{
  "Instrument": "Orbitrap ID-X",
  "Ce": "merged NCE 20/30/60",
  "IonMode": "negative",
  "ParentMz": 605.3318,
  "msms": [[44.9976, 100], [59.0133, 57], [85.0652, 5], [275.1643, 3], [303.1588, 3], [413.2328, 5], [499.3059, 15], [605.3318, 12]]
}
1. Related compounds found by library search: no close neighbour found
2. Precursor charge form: [M+HCOO]-
3. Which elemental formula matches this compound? C32H48O8
4. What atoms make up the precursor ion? C33H49O10-
5. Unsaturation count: 9
6. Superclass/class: Steroids and steroid derivatives
7. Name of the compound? CUCURBITACIN Q1
8. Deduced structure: CC(=O)OC(C)(C)C=CC(=O)C(C)(O)C1C(O)CC2(C)C3CC=C4C(CC(O)C(O)C4(C)C)C3(C)C(=O)CC12C
9. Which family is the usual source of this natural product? Elaeocarpaceae
